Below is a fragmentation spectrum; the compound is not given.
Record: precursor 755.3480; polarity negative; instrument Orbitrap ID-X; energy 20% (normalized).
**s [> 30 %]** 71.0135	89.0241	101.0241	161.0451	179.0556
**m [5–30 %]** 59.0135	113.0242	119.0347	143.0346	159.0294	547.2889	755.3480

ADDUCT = [M+HCOO]-
NEUTRAL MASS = 710.3514
PRECURSOR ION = C37H55O16-
FRAGMENTS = 179.0556 C6H11O6-; 161.0451 C6H9O5-; 159.0294 C6H7O5-; 119.0347 C4H7O4-; 113.0242 C5H5O3-; 101.0241 C4H5O3-; 89.0241 C3H5O3-; 71.0135 C3H3O2-
FORMULA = C36H54O14
RDBE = 10
CLASS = Steroids and steroid derivatives / Steroid lactones
NP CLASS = Terpenoids > Steroids > Cardenolides
GROUPS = lactone, aldehyde, alcohol, methoxy, glycoside, steroid-type tetracycle
SMILES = COC1C(O)C(OC2CCC3(C=O)C(CCC4C3CCC3(C)C(C5=CC(=O)OC5)CCC43O)C2)OC(C)C1OC1OC(CO)C(O)C(O)C1O
NAME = Boivinide A
REPORTED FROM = Strophanthus boivinii, Apocynum cannabinum
